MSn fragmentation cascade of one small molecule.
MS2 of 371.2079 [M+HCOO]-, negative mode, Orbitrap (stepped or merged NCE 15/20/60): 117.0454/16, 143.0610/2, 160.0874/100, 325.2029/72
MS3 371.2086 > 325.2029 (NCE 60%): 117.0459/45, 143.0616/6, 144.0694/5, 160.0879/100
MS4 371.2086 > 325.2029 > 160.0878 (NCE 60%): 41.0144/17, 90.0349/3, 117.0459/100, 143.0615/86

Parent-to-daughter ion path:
C20H27N4O3- -(CH2O2)-> C19H25N4O- -(C10H15NO)-> C9H10N3-
Question: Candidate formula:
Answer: C19H26N4O
Question: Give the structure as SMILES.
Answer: c12ccccc1nc(C(C)NC(=O)NC1CCC3CCCC3C1)[nH]2
